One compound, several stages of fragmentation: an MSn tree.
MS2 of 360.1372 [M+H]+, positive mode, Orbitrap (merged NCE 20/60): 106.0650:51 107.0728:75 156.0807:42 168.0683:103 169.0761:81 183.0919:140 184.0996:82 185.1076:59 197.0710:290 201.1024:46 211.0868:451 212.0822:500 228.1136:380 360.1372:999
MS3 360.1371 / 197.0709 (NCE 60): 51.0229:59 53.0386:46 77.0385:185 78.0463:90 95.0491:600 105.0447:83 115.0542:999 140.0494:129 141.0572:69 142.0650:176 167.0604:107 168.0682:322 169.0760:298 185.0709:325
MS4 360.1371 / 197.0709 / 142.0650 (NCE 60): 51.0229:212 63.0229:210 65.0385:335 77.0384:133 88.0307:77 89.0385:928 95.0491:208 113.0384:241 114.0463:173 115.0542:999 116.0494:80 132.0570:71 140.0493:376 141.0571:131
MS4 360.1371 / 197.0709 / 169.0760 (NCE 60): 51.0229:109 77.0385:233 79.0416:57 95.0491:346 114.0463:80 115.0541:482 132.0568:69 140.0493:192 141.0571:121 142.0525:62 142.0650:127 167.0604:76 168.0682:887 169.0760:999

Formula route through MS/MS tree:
C18H22N3O3S+, minus C6H13NO2S gives C12H9N2O+, minus C2HNO gives C10H8N+
C18H22N3O3S+, minus C6H13NO2S gives C12H9N2O+, minus CO gives C11H9N2+
- Composition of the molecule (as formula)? C18H21N3O3S
- Structure, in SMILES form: CN(c1ccccc1)c1ccc(C(=O)NC2CCS(=O)(=O)CC2)cn1
